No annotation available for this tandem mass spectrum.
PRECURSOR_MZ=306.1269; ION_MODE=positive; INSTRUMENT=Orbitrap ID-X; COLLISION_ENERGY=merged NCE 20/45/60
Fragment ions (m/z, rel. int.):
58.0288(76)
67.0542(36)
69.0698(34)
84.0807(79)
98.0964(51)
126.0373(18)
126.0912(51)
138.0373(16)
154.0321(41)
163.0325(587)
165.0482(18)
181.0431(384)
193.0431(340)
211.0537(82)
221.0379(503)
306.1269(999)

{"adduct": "[M+H]+", "formula": "C15H19N3O2S", "name": "N-cyclopentyl-2-(5,6-dimethyl-4-oxothieno[2,3-d]pyrimidin-3(4H)-yl)acetamide", "smiles": "Cc1sc2ncn(CC(=O)NC3CCCC3)c(=O)c2c1C"}
